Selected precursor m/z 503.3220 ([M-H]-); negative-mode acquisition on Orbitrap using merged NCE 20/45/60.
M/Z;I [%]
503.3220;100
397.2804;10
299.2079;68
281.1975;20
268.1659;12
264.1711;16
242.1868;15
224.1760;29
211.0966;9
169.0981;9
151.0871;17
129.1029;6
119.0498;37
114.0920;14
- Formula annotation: C27H44N4O5
- Which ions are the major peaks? 299.2079 C14H27N4O3-; 224.1760 C12H22N3O-; 119.0498 C8H7O-
- Degrees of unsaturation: 8
- Canonical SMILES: CCCCCC(=O)NC(Cc1ccc(O)cc1)C(=O)NC(C(=O)NCCCCCC(N)=O)C(C)CC
- Identified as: dihexa
